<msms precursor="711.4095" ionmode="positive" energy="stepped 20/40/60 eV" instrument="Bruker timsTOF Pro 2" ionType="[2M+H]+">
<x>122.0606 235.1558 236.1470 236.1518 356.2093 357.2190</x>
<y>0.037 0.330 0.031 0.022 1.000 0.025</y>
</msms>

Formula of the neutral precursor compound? C19H25N5O2. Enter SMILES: c1(C(=O)N2CCC(c3cc(O)nc(N4CCCC4)n3)C2)cc[nH]c1CC.
